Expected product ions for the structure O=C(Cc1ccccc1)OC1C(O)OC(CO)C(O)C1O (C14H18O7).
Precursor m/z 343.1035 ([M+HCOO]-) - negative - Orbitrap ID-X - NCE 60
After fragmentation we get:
159.0452=32% [C10H7O2-], 149.0609=9% [C9H9O2-], 131.0502=54% [C9H7O-], 117.0345=73% [C8H5O-], 115.0552=12% [C9H7-], 113.0244=9% [C5H5O3-], 95.0137=10% [C5H3O2-], 91.0551=40% [C7H7-], 85.0292=30% [C4H5O2-], 71.0136=40% [C3H3O2-], 59.0135=100% [C2H3O2-], 44.9978=67% [CHO2-]
